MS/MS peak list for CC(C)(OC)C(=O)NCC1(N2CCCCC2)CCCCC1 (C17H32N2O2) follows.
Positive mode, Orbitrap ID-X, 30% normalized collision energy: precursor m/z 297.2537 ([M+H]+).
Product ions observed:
High: m/z 73.0646 [C4H9O+]; 86.0962 [C5H12N+]; 152.1432 [C10H18N+]; 212.1645 [C12H22NO2+]; 297.2539 [C17H33N2O2+]
Mid: m/z 95.0854 [C7H11+]; 112.1119 [C7H14N+]; 118.0861 [C5H12NO2+]
